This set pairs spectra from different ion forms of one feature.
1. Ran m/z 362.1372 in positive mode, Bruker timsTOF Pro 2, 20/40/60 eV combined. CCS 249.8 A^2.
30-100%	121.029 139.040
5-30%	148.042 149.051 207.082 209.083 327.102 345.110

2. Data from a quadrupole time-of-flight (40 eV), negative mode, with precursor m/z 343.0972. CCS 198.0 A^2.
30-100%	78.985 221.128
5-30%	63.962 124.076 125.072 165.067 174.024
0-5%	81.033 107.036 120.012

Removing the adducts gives 344.1034 from 362.1372 as [M+NH4]+, 344.1045 from 343.0972 as [M-H]-.
Based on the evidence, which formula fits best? C14H20N2O6S
Main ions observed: from the [M-H]- precursor, 221.128 C12H17N2O2-, 174.024 C6H8NO3S-, 125.072 C6H9N2O-, 124.076 C7H10NO-, 78.985 CH3O2S-
Deduced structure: Cc1oc(CN(C)C(=O)C2CCCN2S(C)(=O)=O)cc1C(=O)O
